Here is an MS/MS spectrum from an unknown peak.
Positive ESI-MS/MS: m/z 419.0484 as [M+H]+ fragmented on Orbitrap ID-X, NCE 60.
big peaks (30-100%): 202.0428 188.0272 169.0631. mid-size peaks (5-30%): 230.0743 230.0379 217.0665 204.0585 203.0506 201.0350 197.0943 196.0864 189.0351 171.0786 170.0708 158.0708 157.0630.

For [M+H]+ the neutral molecule weighs 419.0484 - 1.0073 = 418.0411.
Got 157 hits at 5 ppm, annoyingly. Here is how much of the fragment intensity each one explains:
C16H14Cl2F2N4O3 +0.1 ppm, 100%
C10H11F4N6O6P -0.6 ppm, 100%
C16H13ClF6O4 +1.1 ppm, 100%
C19H16Cl2N4OS -2.5 ppm, 100%
Although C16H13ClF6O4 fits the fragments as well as C19H16Cl2N4OS does, the formula is C19H16Cl2N4OS (-2.5 ppm, RDBE 13).
Top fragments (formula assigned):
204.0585 C10H10N3S+, loss of C9H7Cl2NO
202.0428 C10H8N3S+, loss of C9H9Cl2NO
189.0351 C9H7N3S+, loss of C10H10Cl2NO
188.0272 C9H6N3S+, loss of C10H11Cl2NO
171.0786 C10H9N3+, loss of C9H8Cl2NOS
170.0708 C10H8N3+, loss of C9H9Cl2NOS
169.0631 C10H7N3+, loss of C9H10Cl2NOS
Note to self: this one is c1(Cl)ccc(Cl)cc1NC(=O)CSc1nc2c(cc1C#N)N1CCC2CC1, C19H16Cl2N4OS.
